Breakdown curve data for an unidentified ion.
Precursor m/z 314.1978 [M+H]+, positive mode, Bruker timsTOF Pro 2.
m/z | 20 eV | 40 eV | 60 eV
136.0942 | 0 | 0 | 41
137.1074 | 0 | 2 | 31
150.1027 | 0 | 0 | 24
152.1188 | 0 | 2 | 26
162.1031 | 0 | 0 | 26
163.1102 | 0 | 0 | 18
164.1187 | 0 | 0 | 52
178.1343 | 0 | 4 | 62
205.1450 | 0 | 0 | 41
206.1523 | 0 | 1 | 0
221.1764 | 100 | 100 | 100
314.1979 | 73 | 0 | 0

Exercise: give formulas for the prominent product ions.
221.1764 C12H21N4+, 205.1450 C11H17N4+, 178.1343 C10H16N3+, 164.1187 C9H14N3+, 162.1031 C9H12N3+, 152.1188 C8H14N3+, 150.1027 C8H12N3+, 137.1074 C8H13N2+
What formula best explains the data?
C17H23N5O
Structure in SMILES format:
Cc1cc(N2CCN(C(=O)c3ccc[nH]3)CC2)nc(C(C)C)n1
